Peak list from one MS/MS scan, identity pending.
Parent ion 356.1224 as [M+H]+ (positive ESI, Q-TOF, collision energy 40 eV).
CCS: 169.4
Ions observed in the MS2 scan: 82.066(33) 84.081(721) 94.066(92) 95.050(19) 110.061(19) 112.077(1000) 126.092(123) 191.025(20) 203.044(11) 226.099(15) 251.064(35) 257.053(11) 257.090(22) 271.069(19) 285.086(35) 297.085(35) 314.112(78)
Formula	C16H16F3N3O3
Smiles	C(F)(F)(F)Oc1ccccc1-c1noc(C2CCCN(C(C)=O)C2)n1
